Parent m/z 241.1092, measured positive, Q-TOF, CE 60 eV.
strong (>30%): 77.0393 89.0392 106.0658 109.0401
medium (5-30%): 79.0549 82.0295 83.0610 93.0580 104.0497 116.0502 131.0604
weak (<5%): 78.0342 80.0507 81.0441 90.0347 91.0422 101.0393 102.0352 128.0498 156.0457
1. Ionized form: [M+H]+
2. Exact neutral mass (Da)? 240.1011
3. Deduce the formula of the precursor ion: C13H13N4O+
4. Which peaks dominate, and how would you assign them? 109.0401 C5H5N2O+, 106.0658 C7H8N+, 89.0392 C7H5+
5. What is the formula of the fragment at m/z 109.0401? C5H5N2O+
6. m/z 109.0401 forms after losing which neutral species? C8H8N2
7. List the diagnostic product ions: 77.0393 = phenyl
8. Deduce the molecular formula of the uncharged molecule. C13H12N4O
9. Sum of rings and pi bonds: 10
10. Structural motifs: amide, nitrile, benzene ring, pyrazole
11. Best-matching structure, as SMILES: C(C#N)c1ccc(NC(=O)c2cn[nH]c2C)cc1
12. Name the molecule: N-[4-(cyanomethyl)phenyl]-5-methyl-1H-pyrazole-4-carboxamide
